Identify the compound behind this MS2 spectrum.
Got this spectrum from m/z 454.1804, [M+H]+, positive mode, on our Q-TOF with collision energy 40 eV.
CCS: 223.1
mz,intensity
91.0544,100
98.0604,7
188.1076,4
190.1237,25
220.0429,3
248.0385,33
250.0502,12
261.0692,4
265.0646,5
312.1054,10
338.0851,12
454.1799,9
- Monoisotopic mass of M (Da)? 453.1722
- So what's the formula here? C24H27N3O4S
- Unsaturation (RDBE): 13
- Elucidated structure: COc1ccc(-c2nc(C(=O)NCC3CN(Cc4ccccc4)CCO3)cs2)cc1OC
- Molecule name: N-[(4-benzylmorpholin-2-yl)methyl]-2-(3,4-dimethoxyphenyl)-1,3-thiazole-4-carboxamide
